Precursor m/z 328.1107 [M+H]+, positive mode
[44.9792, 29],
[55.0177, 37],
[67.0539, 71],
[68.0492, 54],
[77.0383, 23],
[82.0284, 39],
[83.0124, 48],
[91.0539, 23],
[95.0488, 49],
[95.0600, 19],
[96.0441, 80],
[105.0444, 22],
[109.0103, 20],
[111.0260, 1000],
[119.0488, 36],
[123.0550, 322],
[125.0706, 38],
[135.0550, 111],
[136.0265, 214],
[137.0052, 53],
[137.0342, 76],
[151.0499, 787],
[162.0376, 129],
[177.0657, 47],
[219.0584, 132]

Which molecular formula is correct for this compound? C17H17N3O2S
m/z 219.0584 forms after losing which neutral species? C6H7NO
SMILES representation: COc1ccc(NC(=O)CC(c2ccsc2)n2cccc2)cn1
Instrument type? Orbitrap ID-X
Collision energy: 60% (normalized)
